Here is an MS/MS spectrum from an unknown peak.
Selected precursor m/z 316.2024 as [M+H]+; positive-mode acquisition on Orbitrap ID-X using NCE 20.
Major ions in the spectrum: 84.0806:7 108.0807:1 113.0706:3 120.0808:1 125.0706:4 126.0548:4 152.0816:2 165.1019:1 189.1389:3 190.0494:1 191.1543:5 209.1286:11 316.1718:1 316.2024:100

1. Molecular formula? C18H25N3O2
2. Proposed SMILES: N1(C(=O)C2CCNC(=O)C2)CCC(N(C)c2ccccc2)CC1
